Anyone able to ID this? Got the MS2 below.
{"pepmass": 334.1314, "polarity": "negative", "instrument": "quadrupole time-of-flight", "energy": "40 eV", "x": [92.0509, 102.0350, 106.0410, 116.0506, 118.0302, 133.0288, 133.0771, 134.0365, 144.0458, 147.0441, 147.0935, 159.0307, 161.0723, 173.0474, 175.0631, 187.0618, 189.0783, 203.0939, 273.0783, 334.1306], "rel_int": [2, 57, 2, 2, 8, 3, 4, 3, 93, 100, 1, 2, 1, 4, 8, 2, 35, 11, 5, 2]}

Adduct [M-H]- -> M = 334.1314 + 1.0073 = 335.1387 Da
We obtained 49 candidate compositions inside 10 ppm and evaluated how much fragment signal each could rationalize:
C18H17N5O2 +1.3 ppm, 99%
C15H18FN5O3 -2.1 ppm, 100%
C13H18ClN9 +3.9 ppm, 100%
Both C18H17N5O2 and C13H18ClN9 annotate the same product ions, yet the formula is C18H17N5O2 (+1.3 ppm, RDBE 13).
Formulas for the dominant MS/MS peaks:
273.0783 C16H9N4O-, loss of C2H7NO
203.0939 C10H11N4O-, loss of C8H5NO
189.0783 C9H9N4O-, loss of C9H7NO
175.0631 C8H7N4O-, loss of C10H9NO
173.0474 C8H5N4O-, loss of C10H11NO
144.0458 C9H6NO-, loss of C9H10N4O
102.0350 C7H4N-, loss of C11H12N4O2
Portions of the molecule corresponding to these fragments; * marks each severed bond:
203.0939 *CCN(C*)Cc1cc(=O)n2nccc2[nH]1
102.0350 *c1ccc(C#N)cc1
The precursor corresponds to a C18H17N5O2 species with structure N#Cc1ccc(C2CN(Cc3cc(=O)n4nccc4[nH]3)CCO2)cc1.
